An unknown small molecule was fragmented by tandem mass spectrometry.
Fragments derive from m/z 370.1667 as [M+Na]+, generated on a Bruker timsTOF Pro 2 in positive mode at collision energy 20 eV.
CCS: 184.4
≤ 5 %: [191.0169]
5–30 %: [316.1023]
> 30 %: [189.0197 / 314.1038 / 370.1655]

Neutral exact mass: 347.1766. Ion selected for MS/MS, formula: C16H29NNaO5S+. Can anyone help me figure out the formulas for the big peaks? 314.1038 C12H21NNaO5S+. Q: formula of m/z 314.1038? C12H21NNaO5S+. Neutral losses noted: C4H8 (butene) to 314.1038. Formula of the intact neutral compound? C16H29NO5S. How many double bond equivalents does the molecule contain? 3. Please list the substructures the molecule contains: ester, amide, piperidine. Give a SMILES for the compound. CC1CCCC(C(=O)OC(C)(C)C)N1C(=O)CS(=O)(=O)C(C)C.
